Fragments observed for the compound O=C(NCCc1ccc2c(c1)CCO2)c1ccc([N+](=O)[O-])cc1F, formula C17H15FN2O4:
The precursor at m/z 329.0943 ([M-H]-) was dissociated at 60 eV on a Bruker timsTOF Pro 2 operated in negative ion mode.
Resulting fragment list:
<mz>90.011 120.009 140.015</mz>
<intensity>11 100 16</intensity>
CCS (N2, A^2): 186.9
